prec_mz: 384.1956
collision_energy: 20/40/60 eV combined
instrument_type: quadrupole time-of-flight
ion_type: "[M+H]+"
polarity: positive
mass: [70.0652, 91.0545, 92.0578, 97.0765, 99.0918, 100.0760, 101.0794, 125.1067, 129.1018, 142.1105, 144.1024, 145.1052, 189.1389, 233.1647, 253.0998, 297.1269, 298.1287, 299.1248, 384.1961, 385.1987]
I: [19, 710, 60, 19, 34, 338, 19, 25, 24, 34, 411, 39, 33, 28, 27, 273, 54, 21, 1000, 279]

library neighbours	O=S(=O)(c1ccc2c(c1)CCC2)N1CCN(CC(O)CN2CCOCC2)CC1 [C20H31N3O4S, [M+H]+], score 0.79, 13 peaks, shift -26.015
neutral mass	383.1879
formula	C18H29N3O4S
diagnostic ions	100.0760 = methylene-morpholinium; 91.0545 = benzyl/tropylium
name	1-(morpholin-4-yl)-3-(4-phenylmethanesulfonylpiperazin-1-yl)propan-2-ol
smiles	O=S(=O)(Cc1ccccc1)N1CCN(CC(O)CN2CCOCC2)CC1
